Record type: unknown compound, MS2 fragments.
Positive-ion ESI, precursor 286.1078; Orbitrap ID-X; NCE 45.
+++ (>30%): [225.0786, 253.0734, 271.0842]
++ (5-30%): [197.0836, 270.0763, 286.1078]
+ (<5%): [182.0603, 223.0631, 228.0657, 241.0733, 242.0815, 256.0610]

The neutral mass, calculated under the [M+H]+ assumption, is 286.1078 - 1.0073 = 285.1005 Da.
Only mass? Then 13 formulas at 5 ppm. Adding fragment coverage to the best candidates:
C8H17ClFN5O3 +0.4 ppm, 97%
C7H17FN5O4P +1.1 ppm, 100%
C16H15NO4 +1.5 ppm, 100%
Tied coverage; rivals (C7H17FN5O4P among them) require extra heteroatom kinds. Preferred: C16H15NO4, +1.5 ppm, RDBE 10.
Product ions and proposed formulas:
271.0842 C15H13NO4+, loss of a methyl radical (CH3)
270.0763 C15H12NO4+, loss of CH4
253.0734 C15H11NO3+, loss of CH5O
225.0786 C14H11NO2+, loss of C2H5O2
197.0836 C13H11NO+, loss of C3H5O3
Structural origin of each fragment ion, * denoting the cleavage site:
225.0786 *c1cc2c(c(*)c1O)c(=O)c1ccccc1n2C
What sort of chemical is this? Quinolines and derivatives / Benzoquinolines
Correct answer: COc1cc2c(c(OC)c1O)c(=O)c1ccccc1n2C with formula C16H15NO4
